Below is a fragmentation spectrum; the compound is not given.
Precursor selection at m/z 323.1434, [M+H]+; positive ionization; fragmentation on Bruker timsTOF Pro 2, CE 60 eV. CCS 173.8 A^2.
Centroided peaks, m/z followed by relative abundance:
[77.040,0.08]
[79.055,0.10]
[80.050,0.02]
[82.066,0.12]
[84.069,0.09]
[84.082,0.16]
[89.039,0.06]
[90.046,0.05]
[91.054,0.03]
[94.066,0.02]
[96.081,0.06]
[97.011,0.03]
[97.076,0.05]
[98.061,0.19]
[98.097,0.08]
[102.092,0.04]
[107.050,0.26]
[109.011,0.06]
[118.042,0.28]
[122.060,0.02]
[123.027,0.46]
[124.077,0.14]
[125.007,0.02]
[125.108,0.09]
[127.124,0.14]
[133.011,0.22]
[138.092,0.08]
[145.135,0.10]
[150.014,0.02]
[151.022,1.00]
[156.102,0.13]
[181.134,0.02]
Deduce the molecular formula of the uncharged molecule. C16H22N2O3S. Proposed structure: CC(O)CN1CCN(C(=O)C2CSc3ccccc3O2)CC1.
